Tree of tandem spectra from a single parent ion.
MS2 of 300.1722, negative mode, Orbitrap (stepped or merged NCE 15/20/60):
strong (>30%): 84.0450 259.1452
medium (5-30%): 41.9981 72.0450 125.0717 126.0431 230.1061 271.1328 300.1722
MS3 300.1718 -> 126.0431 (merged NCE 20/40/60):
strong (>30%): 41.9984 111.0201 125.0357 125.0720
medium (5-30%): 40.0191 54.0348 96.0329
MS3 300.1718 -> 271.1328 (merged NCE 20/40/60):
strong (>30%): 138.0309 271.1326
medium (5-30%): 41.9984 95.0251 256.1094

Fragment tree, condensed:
C17H22N3O2- -(C12H16N)-> C5H6N2O2-
C17H22N3O2- -(C2H5)-> C15H17N3O2-
Q: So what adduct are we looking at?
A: [M-H]-
Q: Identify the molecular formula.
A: C17H23N3O2
Q: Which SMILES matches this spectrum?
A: c1(C)cc(C)cc(C(C)NC(=O)Nc2c(C)noc2CC)c1
